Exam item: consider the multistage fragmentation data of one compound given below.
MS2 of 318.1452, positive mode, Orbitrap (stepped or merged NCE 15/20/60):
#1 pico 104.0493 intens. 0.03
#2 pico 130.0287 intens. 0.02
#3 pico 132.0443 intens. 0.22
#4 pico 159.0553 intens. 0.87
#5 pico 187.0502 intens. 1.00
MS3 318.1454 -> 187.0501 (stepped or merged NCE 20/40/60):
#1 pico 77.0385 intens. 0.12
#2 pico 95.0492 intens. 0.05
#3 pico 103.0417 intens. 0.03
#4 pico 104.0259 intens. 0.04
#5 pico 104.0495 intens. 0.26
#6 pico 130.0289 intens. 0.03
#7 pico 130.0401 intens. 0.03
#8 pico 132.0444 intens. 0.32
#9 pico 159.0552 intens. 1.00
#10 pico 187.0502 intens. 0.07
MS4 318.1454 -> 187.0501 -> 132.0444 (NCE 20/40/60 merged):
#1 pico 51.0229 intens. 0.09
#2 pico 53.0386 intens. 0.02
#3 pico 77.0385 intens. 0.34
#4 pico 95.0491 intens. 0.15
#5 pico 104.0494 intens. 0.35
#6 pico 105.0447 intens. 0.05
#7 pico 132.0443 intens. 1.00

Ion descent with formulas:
C16H20N3O4+ -(C6H13NO2)-> C10H7N2O2+ -(C2HNO)-> C8H6NO+
Question: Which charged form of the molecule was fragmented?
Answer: [M+H]+
Question: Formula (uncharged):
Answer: C16H19N3O4
Question: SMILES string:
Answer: CC(C)CC(NC(=O)Cn1ncc2ccccc2c1=O)C(=O)O
